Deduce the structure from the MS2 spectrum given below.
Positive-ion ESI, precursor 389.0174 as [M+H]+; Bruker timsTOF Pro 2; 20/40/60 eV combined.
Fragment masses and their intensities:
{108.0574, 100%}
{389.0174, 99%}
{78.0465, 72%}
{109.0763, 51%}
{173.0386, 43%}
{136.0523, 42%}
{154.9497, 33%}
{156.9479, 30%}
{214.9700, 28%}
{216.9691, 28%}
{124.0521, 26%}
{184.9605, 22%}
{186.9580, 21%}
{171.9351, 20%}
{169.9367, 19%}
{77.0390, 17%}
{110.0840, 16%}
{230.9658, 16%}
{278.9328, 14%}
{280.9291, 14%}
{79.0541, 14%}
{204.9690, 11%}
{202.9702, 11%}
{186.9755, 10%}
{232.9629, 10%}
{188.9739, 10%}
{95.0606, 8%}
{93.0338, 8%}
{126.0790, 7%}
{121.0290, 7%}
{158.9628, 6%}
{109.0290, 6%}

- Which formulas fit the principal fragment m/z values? 136.0523 C8H8O2+, 109.0763 C6H9N2+, 108.0574 C7H8O+
- Empirical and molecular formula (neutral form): C14H17BrN2O4S
- What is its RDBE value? 7
- 2D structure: CCc1nc(C)cn1S(=O)(=O)c1cc(OC)c(Br)cc1OC
- Compound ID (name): 1-(4-bromo-2,5-dimethoxybenzenesulfonyl)-2-ethyl-4-methyl-1H-imidazole
